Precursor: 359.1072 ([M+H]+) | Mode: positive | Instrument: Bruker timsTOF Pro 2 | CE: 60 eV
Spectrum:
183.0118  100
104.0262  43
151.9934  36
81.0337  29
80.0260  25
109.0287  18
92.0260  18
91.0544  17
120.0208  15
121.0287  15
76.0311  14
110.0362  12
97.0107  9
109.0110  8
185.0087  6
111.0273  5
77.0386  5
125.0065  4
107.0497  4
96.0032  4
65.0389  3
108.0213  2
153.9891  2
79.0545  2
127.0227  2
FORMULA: C18H18N2O4S
SMILES: C(CC#N)COc1cccc(NC(=O)c2ccccc2S(C)(=O)=O)c1
